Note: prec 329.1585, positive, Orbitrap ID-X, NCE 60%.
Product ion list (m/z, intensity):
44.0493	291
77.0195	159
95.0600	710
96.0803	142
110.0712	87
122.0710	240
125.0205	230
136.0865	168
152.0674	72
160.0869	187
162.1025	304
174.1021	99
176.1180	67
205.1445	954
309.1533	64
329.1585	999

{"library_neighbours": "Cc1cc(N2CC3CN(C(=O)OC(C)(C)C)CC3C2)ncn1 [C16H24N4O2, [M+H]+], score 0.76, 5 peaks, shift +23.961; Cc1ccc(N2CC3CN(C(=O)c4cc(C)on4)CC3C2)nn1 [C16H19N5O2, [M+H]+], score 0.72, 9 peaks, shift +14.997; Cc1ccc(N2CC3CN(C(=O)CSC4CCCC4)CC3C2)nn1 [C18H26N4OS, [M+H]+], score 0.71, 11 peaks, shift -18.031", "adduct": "[M+H]+", "neutral_mass": "328.1511", "formula": "C15H19F3N4O", "precursor_ion": "C15H20F3N4O+", "groups": "amide, pyrrolidine, pyrimidine, trifluoromethyl", "smiles": "FC(F)(F)CCC(=O)N1CC2CN(c3cc(C)ncn3)CC2C1"}
